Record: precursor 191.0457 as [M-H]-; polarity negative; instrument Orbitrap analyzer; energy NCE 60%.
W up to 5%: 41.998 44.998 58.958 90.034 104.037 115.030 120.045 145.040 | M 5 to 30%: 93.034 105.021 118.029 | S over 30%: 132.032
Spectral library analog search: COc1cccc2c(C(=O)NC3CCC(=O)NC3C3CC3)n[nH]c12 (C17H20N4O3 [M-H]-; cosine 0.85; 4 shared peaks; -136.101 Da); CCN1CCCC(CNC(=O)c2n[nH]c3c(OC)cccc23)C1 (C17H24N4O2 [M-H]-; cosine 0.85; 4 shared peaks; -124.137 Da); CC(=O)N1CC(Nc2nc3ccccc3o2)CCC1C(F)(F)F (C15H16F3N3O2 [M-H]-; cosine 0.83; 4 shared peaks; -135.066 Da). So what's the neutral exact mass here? 192.0535. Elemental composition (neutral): C9H8N2O3. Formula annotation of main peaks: 132.032 C7H4N2O-; 118.029 C7H4NO-; 104.037 C6H4N2-. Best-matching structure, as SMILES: Cn1ncc2cc(C(=O)O)cc(O)c21.
